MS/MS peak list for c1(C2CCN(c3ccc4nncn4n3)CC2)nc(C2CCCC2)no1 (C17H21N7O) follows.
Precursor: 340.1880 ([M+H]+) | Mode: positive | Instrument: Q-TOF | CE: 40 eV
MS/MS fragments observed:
strong (>30%): 272.1263 [C12H14N7O+] 139.0556 202.1090 [C10H12N5+] 148.0622 [C6H6N5+] 150.0778 [C6H8N5+] 121.0512 [C5H5N4+]
medium (5-30%): 230.1041 82.0655 [C5H8N+] 174.0783 [C8H8N5+] 340.1901 [C17H22N7O+] 91.0539 229.1193
weak (<5%): 107.0607 [C6H7N2+] 133.0505 [C6H5N4+]
